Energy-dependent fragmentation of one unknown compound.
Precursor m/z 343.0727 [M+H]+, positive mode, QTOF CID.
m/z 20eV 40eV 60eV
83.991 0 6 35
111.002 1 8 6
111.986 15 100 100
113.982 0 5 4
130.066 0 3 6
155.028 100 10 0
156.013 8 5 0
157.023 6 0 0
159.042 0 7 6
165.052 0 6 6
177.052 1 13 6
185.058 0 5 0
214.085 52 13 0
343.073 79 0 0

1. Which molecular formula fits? C15H13F3N2O2S
2. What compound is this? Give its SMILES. O=C(c1cscn1)N1CCOC(c2ccc(C(F)(F)F)cc2)C1
3. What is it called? 4-(1,3-thiazole-4-carbonyl)-2-[4-(trifluoromethyl)phenyl]morpholine
